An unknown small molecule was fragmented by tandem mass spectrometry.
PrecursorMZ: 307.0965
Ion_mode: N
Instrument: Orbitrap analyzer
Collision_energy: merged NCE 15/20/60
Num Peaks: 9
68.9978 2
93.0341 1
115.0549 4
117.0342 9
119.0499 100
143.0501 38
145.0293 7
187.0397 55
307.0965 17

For [M-H]- the neutral molecule weighs 307.0965 + 1.0073 = 308.1038.
My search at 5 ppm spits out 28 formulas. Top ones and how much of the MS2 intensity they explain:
C13H17N4O3P -0.2 ppm, 100%
C14H17ClN4O2 -0.7 ppm, 100%
C19H16O4 -3.5 ppm, 100%
Rather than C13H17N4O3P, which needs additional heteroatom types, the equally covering C19H16O4 is selected (-3.5 ppm, RDBE 12).
Peak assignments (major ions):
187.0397 C11H7O3-, loss of C8H8O
145.0293 C9H5O2-, loss of C10H10O2
143.0501 C10H7O-, loss of C9H8O3
119.0499 C8H7O-, loss of C11H8O3
117.0342 C8H5O-, loss of C11H10O3
115.0549 C9H7-, loss of C10H8O4
Biosynthetic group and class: Shikimates and Phenylpropanoids / Diarylheptanoids / Linear diarylheptanoids
What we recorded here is Bisdemethoxycurcumin, with formula C19H16O4 and SMILES O=C(C=Cc1ccc(O)cc1)CC(=O)C=Cc1ccc(O)cc1.
A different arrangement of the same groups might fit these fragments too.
